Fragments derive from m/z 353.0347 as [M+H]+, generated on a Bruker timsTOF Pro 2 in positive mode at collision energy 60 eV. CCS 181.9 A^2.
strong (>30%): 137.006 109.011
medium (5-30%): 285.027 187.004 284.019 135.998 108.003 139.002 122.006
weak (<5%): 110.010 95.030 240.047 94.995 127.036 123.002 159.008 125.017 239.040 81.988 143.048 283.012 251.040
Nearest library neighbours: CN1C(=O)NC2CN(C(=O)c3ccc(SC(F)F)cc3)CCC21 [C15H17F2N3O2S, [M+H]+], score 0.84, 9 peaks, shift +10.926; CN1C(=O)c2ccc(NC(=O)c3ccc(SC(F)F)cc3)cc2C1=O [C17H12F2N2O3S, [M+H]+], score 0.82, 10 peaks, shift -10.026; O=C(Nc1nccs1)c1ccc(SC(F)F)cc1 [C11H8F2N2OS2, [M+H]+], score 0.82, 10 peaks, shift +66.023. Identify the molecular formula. C14H10F2N4OS2. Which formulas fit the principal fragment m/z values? 285.027 C13H9N4S2+, 137.006 C7H5OS+, 122.006 C6H4NS+, 109.011 C6H5S+. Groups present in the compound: amide, thioether, benzene ring, thiophene. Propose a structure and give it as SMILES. FC(F)Sc1ccc(C(=O)Nc2nnc(-c3cccs3)[nH]2)cc1. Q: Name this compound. 4-[(difluoromethyl)sulfanyl]-N-[5-(thiophen-2-yl)-4H-1,2,4-triazol-3-yl]benzamide.
